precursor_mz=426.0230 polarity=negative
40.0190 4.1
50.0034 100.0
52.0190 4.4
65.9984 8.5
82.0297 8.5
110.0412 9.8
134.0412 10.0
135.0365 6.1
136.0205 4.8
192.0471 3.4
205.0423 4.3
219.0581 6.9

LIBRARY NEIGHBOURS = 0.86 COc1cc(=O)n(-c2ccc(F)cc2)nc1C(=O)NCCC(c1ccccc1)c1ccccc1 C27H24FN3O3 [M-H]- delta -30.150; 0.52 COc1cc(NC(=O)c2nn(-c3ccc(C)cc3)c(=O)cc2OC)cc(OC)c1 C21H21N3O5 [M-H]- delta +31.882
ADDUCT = [M+Cl]-
NEUTRAL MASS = 391.0535
CANDIDATE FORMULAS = C18H12ClF2N3O3 (+0.2 ppm), C11H17ClF6NO3P (-0.7 ppm), C12H15F5N3O2PS (-1.7 ppm), C14H10F5N5OS (+2.5 ppm), C12H12F6N3O3P (+4.0 ppm); 91 CHNOPSFCl formulas within 5 ppm
FORMULA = C18H12ClF2N3O3
FRAGMENTS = 136.0205 C7H3FNO-, 110.0412 C6H5FN-
SMILES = COc1cc(=O)n(-c2ccc(F)cc2)nc1C(=O)Nc1ccc(F)c(Cl)c1
INSTRUMENT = Orbitrap ID-X
COLLISION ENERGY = NCE 60%
